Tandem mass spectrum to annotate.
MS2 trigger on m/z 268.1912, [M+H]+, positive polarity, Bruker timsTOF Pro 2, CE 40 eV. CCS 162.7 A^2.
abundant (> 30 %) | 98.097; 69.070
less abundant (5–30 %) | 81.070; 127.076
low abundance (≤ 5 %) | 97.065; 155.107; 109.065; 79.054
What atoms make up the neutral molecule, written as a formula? C15H25NO3
Which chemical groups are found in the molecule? ester; amide
Please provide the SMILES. CCOC(=O)C1(NC(=O)C2CCCC2)CCCCC1
